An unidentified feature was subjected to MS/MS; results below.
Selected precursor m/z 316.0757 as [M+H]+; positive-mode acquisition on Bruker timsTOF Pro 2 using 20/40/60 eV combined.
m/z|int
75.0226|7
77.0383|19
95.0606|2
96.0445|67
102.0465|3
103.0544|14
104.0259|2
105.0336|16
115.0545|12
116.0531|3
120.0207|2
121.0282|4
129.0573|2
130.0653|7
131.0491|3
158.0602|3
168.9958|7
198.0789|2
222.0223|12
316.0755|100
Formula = C15H13N3O3S
Smiles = C#CCNS(=O)(=O)c1cccc(C(=O)Nc2ccncc2)c1
